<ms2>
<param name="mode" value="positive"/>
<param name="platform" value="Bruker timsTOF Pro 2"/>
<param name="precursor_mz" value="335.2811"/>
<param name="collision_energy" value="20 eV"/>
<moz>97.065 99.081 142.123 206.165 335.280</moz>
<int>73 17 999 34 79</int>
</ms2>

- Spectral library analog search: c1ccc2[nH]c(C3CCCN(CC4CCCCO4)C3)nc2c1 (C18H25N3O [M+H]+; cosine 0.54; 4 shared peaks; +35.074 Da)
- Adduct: [M+H]+
- Proposed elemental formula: C19H34N4O
- Please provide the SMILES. CCN1CCCC(CN(C)CC2CCOCC2)C1c1cnn(C)c1
